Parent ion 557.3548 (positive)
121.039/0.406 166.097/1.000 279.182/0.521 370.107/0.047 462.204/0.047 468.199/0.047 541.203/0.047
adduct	[2M+H]+
formula	C14H22N4O2
groups	amide; urea; pyridine
smiles	CCC(CC)NC(=O)Nc1cccc(C(=O)N(C)C)n1
instrument	Bruker timsTOF Pro 2
collision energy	40 eV
ccs	227.0
